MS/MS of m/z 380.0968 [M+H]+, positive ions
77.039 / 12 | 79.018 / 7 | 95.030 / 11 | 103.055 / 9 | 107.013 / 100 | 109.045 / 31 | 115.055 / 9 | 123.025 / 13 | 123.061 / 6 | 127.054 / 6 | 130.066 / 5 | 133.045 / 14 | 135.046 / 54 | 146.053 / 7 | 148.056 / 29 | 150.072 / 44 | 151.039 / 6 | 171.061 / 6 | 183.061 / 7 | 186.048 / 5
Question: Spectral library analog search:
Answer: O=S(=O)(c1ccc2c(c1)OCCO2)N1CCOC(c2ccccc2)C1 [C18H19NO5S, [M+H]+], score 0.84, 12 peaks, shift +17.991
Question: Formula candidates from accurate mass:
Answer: C18H16ClF2N3O2 (-1.0 ppm), C18H18FNO5S (+1.5 ppm), C14H17F3N3O4P (-3.6 ppm), C12H21Cl2F2N3O4 (+4.8 ppm); 135 CHNOPSFCl formulas within 10 ppm
Question: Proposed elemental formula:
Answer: C18H18FNO5S
Question: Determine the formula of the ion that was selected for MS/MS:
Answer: C18H19FNO5S+
Question: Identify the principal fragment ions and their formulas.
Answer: 150.072 C9H9FN+, 109.045 C7H6F+, 107.013 C6H3O2+
Question: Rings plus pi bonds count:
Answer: 10
Question: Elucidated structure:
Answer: c1cc(F)ccc1C1CN(S(=O)(=O)c2ccc3c(c2)OCCO3)CCO1
Question: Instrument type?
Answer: Bruker timsTOF Pro 2
Question: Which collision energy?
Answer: 60 eV
Question: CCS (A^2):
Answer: 185.3
